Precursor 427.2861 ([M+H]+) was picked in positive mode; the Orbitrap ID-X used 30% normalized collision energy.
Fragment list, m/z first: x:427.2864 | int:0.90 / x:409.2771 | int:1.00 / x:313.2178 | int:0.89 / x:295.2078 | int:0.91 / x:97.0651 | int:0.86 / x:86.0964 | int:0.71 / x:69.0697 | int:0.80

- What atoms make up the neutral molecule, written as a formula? C27H38O4
- Name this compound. (25R)-Spirost-4-ene-3,12-dione
- Which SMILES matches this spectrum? CC1CCC2(OC1)OC1CC3C4CCC5=CC(=O)CCC5(C)C4CC(=O)C3(C)C1C2C
- Top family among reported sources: Zygophyllaceae
